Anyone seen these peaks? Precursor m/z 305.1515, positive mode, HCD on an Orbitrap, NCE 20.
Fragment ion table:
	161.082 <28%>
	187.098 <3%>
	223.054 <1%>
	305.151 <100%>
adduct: [M+H]+
candidate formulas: C10H22F2N2O6 (-1.2 ppm), C17H16N6 (+1.9 ppm), C16H20F4O (-2.6 ppm), C11H23F3N2O2S (+3.3 ppm), C16H21ClN4 (-4.1 ppm); 15 CHNOPSFCl formulas within 5 ppm
formula: C17H16N6
fragments: 161.082 C8H9N4+
rdbe: 13
smiles: N#Cc1ccccc1N1CCN(c2ncnc3[nH]ccc23)CC1
